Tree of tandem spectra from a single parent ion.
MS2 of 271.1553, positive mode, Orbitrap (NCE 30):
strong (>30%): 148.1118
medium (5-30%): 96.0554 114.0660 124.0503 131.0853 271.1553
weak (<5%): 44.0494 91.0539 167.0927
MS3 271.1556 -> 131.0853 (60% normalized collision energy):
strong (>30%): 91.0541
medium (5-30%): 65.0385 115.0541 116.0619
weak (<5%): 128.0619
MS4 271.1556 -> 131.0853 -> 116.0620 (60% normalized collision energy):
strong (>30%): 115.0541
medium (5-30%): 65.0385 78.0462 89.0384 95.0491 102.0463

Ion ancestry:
C15H19N4O+ -(C5H8N4O)-> C10H11+ -(CH3)-> C9H8+
1. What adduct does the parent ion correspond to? [M+H]+
2. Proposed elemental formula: C15H18N4O
3. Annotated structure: Cc1nc(CC(=O)N2Cc3ccccc3CC2C)n[nH]1
